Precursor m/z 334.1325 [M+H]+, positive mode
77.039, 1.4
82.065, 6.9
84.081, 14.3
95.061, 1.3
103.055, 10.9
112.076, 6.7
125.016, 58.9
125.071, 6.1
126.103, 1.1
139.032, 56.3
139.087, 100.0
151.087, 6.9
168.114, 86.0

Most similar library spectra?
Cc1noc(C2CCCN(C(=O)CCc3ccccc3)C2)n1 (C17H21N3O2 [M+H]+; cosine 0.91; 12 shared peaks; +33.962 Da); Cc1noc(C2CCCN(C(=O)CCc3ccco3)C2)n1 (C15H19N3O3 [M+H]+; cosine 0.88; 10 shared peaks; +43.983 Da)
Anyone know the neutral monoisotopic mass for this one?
333.1244
Identify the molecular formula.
C17H20ClN3O2
Give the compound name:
3-(4-chlorophenyl)-1-[3-(3-methyl-1,2,4-oxadiazol-5-yl)piperidin-1-yl]propan-1-one
Q: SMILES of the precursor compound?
C(=O)(CCc1ccc(Cl)cc1)N1CCCC(c2nc(C)no2)C1
MS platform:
Bruker timsTOF Pro 2
Which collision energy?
40 eV
CCS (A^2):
168.5
